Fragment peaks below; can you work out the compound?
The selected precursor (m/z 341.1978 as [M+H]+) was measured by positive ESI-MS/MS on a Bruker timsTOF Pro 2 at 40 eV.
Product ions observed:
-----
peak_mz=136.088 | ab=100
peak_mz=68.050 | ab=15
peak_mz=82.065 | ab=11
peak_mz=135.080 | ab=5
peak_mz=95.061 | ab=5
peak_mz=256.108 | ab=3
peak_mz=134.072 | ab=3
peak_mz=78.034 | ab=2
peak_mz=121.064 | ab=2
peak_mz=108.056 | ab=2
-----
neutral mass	340.1899
precursor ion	C19H25N4O2+
formula	C19H24N4O2
rdbe	10
groups	amide, benzene ring
smiles	Cn1c(COc2ccccc2C(=O)NC2CCCC2)nnc1C1CC1
